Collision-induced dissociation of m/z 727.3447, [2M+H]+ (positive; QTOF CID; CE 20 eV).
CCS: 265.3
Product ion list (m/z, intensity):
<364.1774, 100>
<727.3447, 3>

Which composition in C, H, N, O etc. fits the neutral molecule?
C20H21N5O2
Major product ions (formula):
364.1774 C20H22N5O2+
